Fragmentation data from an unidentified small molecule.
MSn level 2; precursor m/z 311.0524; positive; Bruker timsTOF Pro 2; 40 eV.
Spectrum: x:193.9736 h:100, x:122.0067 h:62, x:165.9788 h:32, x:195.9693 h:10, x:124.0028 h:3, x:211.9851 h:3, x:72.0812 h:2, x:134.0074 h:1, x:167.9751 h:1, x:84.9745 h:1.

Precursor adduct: [M+H]+. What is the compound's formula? C13H14N2O3S2. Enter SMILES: CCCN(CC(=O)O)C(=O)c1csc(-c2cccs2)n1.
